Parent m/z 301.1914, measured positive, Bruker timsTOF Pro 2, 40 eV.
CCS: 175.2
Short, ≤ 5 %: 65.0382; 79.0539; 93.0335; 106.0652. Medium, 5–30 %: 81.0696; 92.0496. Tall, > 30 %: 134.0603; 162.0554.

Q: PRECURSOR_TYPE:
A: [M+H]+
Q: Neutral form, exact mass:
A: 300.1838
Q: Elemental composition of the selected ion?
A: C18H25N2O2+
Q: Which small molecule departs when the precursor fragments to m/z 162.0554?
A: C9H17N
Q: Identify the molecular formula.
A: C18H24N2O2
Q: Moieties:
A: amide; benzene ring; piperidine
Q: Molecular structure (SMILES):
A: CC(=O)Nc1cccc(C(=O)N2CCCC3CCCCC32)c1
